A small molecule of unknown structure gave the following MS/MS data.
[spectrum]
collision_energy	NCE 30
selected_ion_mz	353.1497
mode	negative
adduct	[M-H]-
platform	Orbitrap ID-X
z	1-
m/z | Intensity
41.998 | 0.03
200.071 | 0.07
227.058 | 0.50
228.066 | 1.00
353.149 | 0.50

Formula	C20H22N2O4
Smiles	NC(=O)c1cccc(-c2cc(OC(=O)NC3CCCCC3)ccc2O)c1
